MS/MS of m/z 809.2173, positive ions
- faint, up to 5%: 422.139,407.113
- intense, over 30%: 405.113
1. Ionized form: [2M+H]+
2. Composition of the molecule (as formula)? C19H20N2O6S
3. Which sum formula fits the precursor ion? C38H41N4O12S2+
4. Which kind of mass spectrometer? Bruker timsTOF Pro 2
5. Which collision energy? 20 eV
6. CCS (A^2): 266.5
